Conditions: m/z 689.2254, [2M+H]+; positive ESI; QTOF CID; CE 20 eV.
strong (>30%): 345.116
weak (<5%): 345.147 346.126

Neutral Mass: 344.1085
Formula: C17H14F2N4O2
Precursor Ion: C34H29F4N8O4+
Fragments: 345.116 C17H15F2N4O2+
